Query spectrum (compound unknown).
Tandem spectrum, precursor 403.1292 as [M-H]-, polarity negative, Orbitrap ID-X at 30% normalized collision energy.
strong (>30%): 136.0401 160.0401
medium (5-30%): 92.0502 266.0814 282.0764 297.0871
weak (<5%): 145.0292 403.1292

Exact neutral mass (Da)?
404.1372
What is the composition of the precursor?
C23H19N2O5-
Assign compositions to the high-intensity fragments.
297.0871 C16H13N2O4-; 282.0764 C16H12NO4-; 266.0814 C16H12NO3-; 160.0401 C9H6NO2-; 136.0401 C7H6NO2-; 92.0502 C6H6N-
Label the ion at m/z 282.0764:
C16H12NO4-
Neutral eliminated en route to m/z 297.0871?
C7H6O
Formula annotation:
C23H20N2O5
Unsaturation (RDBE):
15
Identify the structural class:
Amino acids, peptides, and analogues
Which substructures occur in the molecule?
carboxylic acid, amide, phenol, benzene ring
Compound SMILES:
O=C(O)c1ccc(NC(=O)C(Cc2ccc(O)cc2)NC(=O)c2ccccc2)cc1
Can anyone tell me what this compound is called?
bentiromide
